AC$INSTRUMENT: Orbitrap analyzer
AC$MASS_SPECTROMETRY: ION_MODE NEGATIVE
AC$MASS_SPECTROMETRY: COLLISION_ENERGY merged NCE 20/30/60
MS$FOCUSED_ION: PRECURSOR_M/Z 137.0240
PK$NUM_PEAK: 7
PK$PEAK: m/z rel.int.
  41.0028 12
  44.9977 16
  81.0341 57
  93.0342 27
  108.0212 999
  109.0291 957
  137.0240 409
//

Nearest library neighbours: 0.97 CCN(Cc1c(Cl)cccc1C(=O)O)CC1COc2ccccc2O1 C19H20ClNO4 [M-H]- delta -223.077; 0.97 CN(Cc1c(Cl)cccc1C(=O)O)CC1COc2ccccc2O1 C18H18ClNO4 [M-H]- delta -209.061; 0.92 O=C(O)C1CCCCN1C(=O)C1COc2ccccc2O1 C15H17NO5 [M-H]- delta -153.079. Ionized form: [M-H]-. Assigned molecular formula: C7H6O3. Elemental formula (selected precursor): C7H5O3-. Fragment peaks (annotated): 109.0291 C6H5O2-; 108.0212 C6H4O2-; 81.0341 C5H5O-. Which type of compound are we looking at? Carbonyl compounds. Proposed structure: O=Cc1cc(O)ccc1O. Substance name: 2,5-Dihydroxybenzaldehyde. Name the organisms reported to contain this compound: Penicillium griseofulvum, Homo sapiens and others.
